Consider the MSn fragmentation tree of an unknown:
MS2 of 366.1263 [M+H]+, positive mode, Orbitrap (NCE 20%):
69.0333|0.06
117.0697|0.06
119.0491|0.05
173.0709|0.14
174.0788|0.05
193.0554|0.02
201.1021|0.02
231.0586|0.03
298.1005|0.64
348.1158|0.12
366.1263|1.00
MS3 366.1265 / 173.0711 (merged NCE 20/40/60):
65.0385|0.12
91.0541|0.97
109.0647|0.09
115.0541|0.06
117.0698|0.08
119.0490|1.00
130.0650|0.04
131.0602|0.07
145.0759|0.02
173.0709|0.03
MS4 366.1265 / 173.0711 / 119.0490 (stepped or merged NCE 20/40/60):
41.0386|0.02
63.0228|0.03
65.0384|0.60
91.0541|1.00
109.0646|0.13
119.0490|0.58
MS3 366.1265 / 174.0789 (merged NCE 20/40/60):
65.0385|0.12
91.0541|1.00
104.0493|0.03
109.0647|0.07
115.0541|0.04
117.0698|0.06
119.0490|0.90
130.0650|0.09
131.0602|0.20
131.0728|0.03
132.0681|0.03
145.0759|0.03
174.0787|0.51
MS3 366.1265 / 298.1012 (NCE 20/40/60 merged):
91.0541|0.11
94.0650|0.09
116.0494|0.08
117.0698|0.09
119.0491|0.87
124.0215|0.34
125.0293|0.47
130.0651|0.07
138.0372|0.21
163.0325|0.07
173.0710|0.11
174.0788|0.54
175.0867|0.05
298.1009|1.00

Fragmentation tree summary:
C20H20N3O2S+, minus C10H11NOS gives C10H9N2O+, minus C2H2N2 gives C8H7O+
C20H20N3O2S+, minus C10H10NOS gives C10H10N2O+
C20H20N3O2S+, minus C4H4O gives C16H16N3OS+
1. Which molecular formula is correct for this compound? C20H19N3O2S
2. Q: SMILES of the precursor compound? Cc1ccccc1-c1nnc(CSc2ccc(NC(=O)C3CC3)cc2)o1
3. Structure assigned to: N-[4-({[5-(2-METHYLPHENYL)-1,3,4-OXADIAZOL-2-YL]METHYL}SULFANYL)PHENYL]CYCLOPROPANECARBOXAMIDE
